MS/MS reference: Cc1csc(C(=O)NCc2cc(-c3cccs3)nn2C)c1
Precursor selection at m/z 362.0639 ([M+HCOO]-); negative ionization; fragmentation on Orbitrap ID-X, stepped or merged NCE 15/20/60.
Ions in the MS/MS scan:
strong (>30%): 316.0582 [C15H14N3OS2-] 97.0111 [C5H5S-]
medium (5-30%): 107.9906 [C5H2NS-] 44.9976
weak (<5%): 163.0327 [C8H7N2S-] 56.9798 54.0343
